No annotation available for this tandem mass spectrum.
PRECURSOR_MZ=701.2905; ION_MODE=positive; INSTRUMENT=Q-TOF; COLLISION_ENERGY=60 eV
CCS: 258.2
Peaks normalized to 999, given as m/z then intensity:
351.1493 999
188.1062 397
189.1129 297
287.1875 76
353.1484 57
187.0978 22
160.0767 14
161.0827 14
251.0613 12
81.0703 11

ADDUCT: [2M+H]+
FORMULA: C16H22N4O3S
SMILES: CCn1cnnc1-c1cccc(NS(=O)(=O)CC2CCCCO2)c1
